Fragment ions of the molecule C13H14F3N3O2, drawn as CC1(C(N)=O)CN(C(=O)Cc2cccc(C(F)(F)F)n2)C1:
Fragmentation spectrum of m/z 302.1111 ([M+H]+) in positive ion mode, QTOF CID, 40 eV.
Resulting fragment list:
major at m/z 160.037 [C7H5F3N+].
moderate at m/z 86.060 [C4H8NO+]; 115.087 [C5H11N2O+]; 140.031; 188.033 [C8H5F3NO+].
minor at m/z 110.041; 178.048.
